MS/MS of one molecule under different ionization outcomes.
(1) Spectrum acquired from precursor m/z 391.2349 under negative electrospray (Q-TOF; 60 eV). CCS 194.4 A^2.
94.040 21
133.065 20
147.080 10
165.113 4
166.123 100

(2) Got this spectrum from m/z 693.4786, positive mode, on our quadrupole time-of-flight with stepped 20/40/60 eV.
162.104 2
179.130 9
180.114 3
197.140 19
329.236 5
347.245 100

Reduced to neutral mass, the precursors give 346.2367 from 391.2349 as [M+HCOO]-, 346.2357 from 693.4786 as [2M+H]+.
formula	C19H30N4O2
fragments	from the [M+HCOO]- precursor, 166.123 C10H16NO-, 147.080 C10H11O-, 133.065 C9H9O-, 94.040 C4H4N3-
smiles	Cn1cnnc1C1CC(O)C(CNC(=O)C(C2CCC2)C2CCC2)C1
